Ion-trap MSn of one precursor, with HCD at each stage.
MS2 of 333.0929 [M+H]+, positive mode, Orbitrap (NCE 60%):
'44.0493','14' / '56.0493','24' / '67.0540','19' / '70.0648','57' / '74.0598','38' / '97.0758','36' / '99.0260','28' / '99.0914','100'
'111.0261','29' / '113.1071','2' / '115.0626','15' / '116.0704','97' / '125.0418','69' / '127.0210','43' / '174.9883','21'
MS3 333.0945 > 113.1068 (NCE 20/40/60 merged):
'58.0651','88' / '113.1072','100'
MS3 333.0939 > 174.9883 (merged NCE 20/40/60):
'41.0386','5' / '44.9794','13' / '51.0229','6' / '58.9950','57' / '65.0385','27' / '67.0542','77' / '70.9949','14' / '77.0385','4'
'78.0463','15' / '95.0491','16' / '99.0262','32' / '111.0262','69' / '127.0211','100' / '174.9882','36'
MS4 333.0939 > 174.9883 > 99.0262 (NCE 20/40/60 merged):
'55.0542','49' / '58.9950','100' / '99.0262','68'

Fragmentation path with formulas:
C13H21N2O4S2+ -(C7H8O4S2)-> C6H13N2+
C13H21N2O4S2+ -(C7H14N2O2)-> C6H7O2S2+ -(CO2S)-> C5H7S+
FORMULA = C13H20N2O4S2
SMILES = Cc1cc(C)c(S(=O)(=O)N2CCN(CCC(=O)O)CC2)s1
